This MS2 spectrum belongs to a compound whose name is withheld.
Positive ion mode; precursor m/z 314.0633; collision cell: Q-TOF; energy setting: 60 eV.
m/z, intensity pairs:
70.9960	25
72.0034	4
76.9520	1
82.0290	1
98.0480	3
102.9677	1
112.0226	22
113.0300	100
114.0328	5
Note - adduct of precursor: [M+H]+. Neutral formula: C12H15N3O3S2. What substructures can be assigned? amide, thiazole. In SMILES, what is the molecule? Cc1cc(NC(=O)C(C)S(=O)Cc2csc(C)n2)on1. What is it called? N-(3-methyl-1,2-oxazol-5-yl)-2-[(2-methyl-1,3-thiazol-4-yl)methanesulfinyl]propanamide.
